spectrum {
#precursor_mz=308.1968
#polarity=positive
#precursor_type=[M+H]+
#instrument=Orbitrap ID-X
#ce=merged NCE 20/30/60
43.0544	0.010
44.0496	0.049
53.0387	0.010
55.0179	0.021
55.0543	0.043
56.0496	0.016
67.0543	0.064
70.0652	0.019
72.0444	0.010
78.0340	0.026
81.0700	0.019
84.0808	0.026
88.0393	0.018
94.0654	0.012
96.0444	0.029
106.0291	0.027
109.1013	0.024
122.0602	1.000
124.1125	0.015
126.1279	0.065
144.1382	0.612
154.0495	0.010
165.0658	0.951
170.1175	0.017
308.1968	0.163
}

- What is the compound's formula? C16H25N3O3
- Output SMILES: COc1ccc(CNC(=O)N2CCC(O)CC(C)(C)C2)nc1
